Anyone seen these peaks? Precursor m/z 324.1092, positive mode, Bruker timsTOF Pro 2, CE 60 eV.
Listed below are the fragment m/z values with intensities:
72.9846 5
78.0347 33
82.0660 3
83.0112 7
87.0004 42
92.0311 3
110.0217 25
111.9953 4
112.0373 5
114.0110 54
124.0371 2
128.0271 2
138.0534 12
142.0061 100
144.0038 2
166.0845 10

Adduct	[M+H]+
Formula	C13H17ClF3N3O
Smiles	Cn1cc(Cl)cc1C(=O)NC1CCCN(CC(F)(F)F)C1
Name	4-chloro-1-methyl-N-[1-(2,2,2-trifluoroethyl)piperidin-3-yl]-1H-pyrrole-2-carboxamide
